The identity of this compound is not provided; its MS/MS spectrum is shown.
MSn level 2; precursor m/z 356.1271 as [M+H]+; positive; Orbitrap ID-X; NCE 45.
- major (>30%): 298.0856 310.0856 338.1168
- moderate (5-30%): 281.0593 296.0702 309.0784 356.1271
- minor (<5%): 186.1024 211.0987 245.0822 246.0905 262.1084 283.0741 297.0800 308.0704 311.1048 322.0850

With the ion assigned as [M+H]+, the free molecule has mass 356.1271 - 1.0073 = 355.1198.
Mass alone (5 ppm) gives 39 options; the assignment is C18H18ClN5O, error -0.5 ppm, RDBE 12.
Subformula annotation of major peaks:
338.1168 C18H17ClN5+, loss of water (H2O)
310.0856 C16H13ClN5+, loss of C2H6O
298.0856 C15H13ClN5+, loss of C3H6O
296.0702 C15H11ClN5+, loss of C3H8O
281.0593 C15H10ClN4+, loss of C3H9NO
The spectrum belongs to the C18H18ClN5O compound OCCCNc1cc(-c2ccnc(Nc3cccc(Cl)c3)n2)ccn1.
Isomeric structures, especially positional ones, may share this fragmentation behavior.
